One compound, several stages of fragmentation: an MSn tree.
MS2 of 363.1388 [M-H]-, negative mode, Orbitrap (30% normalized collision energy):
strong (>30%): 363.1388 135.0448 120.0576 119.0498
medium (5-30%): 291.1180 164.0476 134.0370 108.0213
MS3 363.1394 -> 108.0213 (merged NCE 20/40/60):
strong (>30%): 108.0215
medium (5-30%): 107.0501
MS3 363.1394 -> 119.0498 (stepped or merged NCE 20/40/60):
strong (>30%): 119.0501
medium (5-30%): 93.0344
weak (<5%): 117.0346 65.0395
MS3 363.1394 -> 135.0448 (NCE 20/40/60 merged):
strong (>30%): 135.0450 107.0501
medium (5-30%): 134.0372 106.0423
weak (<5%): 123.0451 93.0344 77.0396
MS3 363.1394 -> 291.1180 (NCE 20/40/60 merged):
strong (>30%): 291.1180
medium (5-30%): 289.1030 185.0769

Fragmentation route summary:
C23H20FO3- -(C15H13FO2)-> C8H7O-
C23H20FO3- -(C15H13FO)-> C8H7O2-
C23H20FO3- -(FH5O3)-> C23H15-
FORMULA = C23H21FO3
CLASS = Benzene and substituted derivatives / Biphenyls and derivatives
SMILES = Cc1ccc(-c2ccc(F)cc2COc2ccc(CCC(=O)O)cc2)cc1
